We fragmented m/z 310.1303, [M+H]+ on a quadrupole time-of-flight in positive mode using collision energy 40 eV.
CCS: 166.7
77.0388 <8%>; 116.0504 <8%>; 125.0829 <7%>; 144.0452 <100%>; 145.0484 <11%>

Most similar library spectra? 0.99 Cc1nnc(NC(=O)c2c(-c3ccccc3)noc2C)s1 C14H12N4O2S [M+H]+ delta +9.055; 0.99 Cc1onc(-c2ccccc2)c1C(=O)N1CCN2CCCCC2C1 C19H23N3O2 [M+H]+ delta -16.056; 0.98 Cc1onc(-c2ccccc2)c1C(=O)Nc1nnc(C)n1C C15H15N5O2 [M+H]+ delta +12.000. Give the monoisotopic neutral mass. 309.1226. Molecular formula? C16H15N5O2. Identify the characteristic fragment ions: 77.0388 = phenyl. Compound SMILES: Cc1onc(-c2ccccc2)c1C(=O)Nc1nncn1C1CC1. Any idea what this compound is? N-(4-cyclopropyl-4H-1,2,4-triazol-3-yl)-5-methyl-3-phenyl-1,2-oxazole-4-carboxamide.
